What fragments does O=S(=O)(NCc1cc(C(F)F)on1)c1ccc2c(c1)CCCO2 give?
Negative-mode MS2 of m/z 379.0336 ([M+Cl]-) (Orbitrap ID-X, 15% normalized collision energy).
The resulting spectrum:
dominant: 118.011 [C4H2F2NO-]
intermediate: 61.988,174.956,242.944,343.057 [C14H13F2N2O4S-]
